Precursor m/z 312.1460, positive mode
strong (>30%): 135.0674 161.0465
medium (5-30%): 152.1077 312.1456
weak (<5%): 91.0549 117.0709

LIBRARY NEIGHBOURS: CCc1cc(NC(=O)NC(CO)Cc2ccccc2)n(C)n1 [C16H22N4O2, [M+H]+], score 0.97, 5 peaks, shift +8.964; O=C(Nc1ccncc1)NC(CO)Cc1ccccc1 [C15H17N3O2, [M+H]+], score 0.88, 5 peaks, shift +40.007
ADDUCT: [M+H]+
FORMULA: C16H17N5O2
SMILES: O=C(Nc1nnc2ccccn12)NC(CO)Cc1ccccc1
INSTRUMENT: Bruker timsTOF Pro 2
COLLISION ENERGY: 20 eV
CCS: 173.2
